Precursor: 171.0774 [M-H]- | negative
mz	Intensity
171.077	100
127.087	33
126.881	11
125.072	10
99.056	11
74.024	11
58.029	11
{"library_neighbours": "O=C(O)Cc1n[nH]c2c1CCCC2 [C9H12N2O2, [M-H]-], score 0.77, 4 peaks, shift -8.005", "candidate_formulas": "C7H12N2O3 (-0.7 ppm)", "formula": "C7H12N2O3", "diagnostic_ions": "74.024 = glycinate", "class": "Amino acids, peptides, and analogues", "np_class": "Amino acids and Peptides > Small peptides", "smiles": "O=C(O)CNC(=O)C1CCCN1", "name": "H-pro-gly-oh", "reported_from": "Homo sapiens", "instrument": "Orbitrap ID-X", "collision_energy": "NCE 20/30/60 merged"}
